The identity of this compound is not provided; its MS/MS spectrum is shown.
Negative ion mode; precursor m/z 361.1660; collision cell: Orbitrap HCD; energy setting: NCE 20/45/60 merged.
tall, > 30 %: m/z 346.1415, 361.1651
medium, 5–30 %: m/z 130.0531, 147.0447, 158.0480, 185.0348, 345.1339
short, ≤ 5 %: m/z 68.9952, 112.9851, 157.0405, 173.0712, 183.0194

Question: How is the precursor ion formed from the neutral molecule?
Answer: [M-H]-
Question: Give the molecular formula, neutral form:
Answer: C21H22N4O2
Question: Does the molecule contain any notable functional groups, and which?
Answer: amide, methoxy, secondary amine, benzene ring, pyrazole
Question: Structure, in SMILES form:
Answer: COc1cc(-c2cn[nH]c2)ccc1C(=O)Nc1ccc2c(c1)CCNCC2
Question: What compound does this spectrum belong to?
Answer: Melk-ti
